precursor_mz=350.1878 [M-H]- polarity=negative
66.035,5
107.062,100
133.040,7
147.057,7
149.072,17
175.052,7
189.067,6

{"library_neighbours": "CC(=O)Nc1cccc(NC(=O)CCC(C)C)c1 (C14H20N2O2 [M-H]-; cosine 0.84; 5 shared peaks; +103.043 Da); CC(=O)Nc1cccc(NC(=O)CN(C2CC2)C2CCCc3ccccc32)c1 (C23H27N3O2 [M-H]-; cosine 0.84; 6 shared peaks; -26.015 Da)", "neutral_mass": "351.1947", "formula": "C21H25N3O2", "smiles": "CCC1Cc2ccccc2CN1CC(=O)Nc1cccc(NC(C)=O)c1", "instrument": "Bruker timsTOF Pro 2", "collision_energy": "60 eV", "ccs": "193.9"}
